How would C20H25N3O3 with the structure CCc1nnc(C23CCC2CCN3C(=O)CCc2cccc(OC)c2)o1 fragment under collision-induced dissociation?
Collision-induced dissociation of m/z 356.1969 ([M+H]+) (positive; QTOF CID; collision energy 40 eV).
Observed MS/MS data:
{"msms": [[79.0547, 23, "C6H7+"], [82.0657, 247, "C5H8N+"], [91.0550, 29, "C7H7+"], [96.0814, 999, "C6H10N+"], [99.0558, 41, "C4H7N2O+"], [105.0703, 86, "C8H9+"], [111.0560, 24, "C5H7N2O+"], [113.0716, 88], [135.0815, 526, "C9H11O+"], [138.1037, 389, "C7H12N3+"], [139.0881, 33, "C7H11N2O+"], [163.0762, 32, "C10H11O2+"], [166.0983, 44, "C8H12N3O+"], [177.1034, 29, "C10H13N2O+"], [194.1300, 152, "C10H16N3O+"]]}
Ion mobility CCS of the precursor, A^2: 178.8
